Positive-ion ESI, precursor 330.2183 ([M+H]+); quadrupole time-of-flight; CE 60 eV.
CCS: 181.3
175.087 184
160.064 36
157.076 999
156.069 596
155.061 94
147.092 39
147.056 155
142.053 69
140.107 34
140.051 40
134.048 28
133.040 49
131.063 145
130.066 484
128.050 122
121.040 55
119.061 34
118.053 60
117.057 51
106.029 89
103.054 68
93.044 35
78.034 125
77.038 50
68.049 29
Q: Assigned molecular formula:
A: C19H27N3O2
Q: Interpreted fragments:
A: 157.076 C10H9N2+, 156.069 C10H8N2+, 130.066 C9H8N+
Q: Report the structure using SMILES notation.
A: O=C(c1cccnc1N1CCCC1)N1CCCC(OCC2CC2)C1
Q: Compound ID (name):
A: 3-[3-(cyclopropylmethoxy)piperidine-1-carbonyl]-2-(pyrrolidin-1-yl)pyridine
